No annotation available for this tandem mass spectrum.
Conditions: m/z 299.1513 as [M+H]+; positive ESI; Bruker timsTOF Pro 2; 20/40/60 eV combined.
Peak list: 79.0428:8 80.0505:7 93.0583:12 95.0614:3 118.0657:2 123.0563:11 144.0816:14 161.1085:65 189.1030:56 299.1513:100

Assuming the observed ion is [M+H]+, M is 299.1513 - 1.0073 = 298.1440 Da.
The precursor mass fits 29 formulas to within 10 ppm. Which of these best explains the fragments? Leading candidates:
C13H19FN4O3 -0.3 ppm, 100%
C14H23N2O3P -2.0 ppm, 100%
C16H18N4O2 +3.5 ppm, 100%
C11H19ClN8 +6.4 ppm, 100%
C16H18N4O2 or C11H19ClN8? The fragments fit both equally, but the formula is C16H18N4O2 (+3.5 ppm, RDBE 10).
Interpretation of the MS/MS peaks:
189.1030 C11H13N2O+, loss of C5H6N2O
161.1085 C10H13N2+, loss of C6H6N2O2
123.0563 C6H7N2O+, loss of C10H12N2O
93.0583 C6H7N+, loss of C10H12N3O2
80.0505 C5H6N+, loss of C11H13N3O2
79.0428 C5H5N+, loss of C11H14N3O2
Bond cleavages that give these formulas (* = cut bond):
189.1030 *C1(NC(=O)c2ccncc2)CCCC1
123.0563 *NC(=O)c1ccncc1
80.0505 *c1ccncc1
79.0428 *c1ccncc1
The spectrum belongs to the C16H18N4O2 compound O=C(NC1(c2noc(C3CC3)n2)CCCC1)c1ccncc1.
